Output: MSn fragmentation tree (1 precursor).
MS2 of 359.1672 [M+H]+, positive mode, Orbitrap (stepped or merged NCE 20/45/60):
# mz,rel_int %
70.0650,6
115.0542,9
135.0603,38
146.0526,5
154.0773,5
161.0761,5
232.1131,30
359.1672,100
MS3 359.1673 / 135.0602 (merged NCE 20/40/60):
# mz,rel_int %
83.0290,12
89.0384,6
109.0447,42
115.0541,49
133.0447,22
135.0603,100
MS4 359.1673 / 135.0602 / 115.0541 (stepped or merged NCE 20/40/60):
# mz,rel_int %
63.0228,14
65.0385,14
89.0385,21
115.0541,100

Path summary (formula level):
C19H21F2N4O+, minus C10H13FN4O gives C9H8F+, minus FH gives C9H7+
Question: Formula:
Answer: C19H20F2N4O
Question: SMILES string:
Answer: Cc1ncnc(N2CCN(C(=O)C3(c4ccc(F)cc4)CC3)CC2)c1F
